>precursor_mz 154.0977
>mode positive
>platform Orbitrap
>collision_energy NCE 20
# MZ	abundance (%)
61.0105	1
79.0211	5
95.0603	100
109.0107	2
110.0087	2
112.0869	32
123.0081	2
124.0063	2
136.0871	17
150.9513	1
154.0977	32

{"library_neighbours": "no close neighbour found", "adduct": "[M+H]+", "formula": "C7H11N3O", "fragments": "136.0871 C7H10N3+; 112.0869 C5H10N3+; 95.0603 C5H7N2+", "np_class": "Alkaloids; Histidine alkaloids; Imidazole alkaloids", "name": "N-Acetylhistamine", "smiles": "CC(=O)NCCc1cnc[nH]1", "reported_from": "Spinacia oleracea, Caenorhabditis elegans"}
